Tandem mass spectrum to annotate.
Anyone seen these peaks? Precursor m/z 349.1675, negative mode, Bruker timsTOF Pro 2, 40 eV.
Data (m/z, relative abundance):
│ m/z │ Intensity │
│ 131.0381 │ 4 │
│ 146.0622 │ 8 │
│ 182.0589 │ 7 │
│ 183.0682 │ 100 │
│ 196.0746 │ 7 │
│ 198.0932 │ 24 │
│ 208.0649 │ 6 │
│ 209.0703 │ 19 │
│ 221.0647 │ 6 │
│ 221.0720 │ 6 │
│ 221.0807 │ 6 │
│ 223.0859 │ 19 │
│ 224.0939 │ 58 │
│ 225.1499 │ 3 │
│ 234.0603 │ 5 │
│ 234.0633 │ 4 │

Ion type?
[M-H]-
Neutral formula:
C20H22N4O2
What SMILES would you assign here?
C1CC1c1noc(CN2CC=C(c3c[nH]c4ccc(OC)cc34)CC2)n1
Library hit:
3-{1-[(3-cyclopropyl-1,2,4-oxadiazol-5-yl)methyl]-1,2,3,6-tetrahydropyridin-4-yl}-5-methoxy-1H-indole
